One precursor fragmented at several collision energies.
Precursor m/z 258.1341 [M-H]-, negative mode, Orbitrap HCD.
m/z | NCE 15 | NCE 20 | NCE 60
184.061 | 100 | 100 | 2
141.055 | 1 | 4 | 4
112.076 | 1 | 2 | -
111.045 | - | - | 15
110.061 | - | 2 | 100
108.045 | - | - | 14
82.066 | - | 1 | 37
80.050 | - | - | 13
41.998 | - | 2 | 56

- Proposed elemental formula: C12H21NO5
- Putative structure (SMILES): CC(C)(C)OC(=O)NC(C(=O)O)C1CCOCC1
